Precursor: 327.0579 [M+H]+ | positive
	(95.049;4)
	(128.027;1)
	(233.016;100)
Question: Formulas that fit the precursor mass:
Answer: C12H14N4O3S2 (-0.3 ppm), C18H12FO3P (-0.6 ppm), C12H20ClO4PS (-0.7 ppm), C12H9ClF2N6O (+3.6 ppm), C11H9F2N6O2P (+4.2 ppm); 53 CHNOPSFCl formulas within 5 ppm
Question: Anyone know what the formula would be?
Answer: C12H14N4O3S2
Question: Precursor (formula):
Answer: C12H15N4O3S2+
Question: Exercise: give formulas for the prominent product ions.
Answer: 233.016 C6H9N4O2S2+; 95.049 C6H7O+
Question: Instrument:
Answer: Orbitrap ID-X
Question: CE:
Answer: NCE 30%
